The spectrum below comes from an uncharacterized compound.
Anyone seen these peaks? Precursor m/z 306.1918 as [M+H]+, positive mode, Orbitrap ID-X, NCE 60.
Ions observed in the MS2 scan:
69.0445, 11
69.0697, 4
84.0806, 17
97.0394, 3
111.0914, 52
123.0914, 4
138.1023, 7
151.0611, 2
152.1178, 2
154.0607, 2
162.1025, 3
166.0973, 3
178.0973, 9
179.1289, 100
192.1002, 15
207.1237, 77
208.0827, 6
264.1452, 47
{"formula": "C15H23N5O2", "smiles": "CC(C)n1c(N2CCCCC2)nc2c1c(=O)n(C)c(=O)n2C"}
